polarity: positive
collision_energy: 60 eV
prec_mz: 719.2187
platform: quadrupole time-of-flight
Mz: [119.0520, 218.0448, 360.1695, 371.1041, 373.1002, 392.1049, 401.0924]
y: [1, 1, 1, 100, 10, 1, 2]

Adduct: [2M+Na]+
Neutral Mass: 348.1144
Formula: C17H20N2O4S
Smiles: COc1ccccc1CC(=O)Nc1cc(S(N)(=O)=O)cc(C)c1C
